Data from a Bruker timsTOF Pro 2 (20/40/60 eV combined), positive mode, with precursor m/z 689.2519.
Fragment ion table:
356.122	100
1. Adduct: [2M+Na]+
2. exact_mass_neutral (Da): 333.1311
3. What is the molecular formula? C17H20FN3OS
